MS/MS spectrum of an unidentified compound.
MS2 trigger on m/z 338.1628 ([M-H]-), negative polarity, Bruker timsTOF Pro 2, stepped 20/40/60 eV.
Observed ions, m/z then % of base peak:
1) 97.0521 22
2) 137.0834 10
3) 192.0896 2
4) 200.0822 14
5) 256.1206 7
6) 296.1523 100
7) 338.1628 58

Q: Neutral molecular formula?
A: C18H21N5O2
Q: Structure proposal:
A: CC(=O)N1Cc2ccccc2CC1C(=O)Nc1nnc(C)n1C1CC1
Q: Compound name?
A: 2-acetyl-N-(4-cyclopropyl-5-methyl-4H-1,2,4-triazol-3-yl)-1,2,3,4-tetrahydroisoquinoline-3-carboxamide
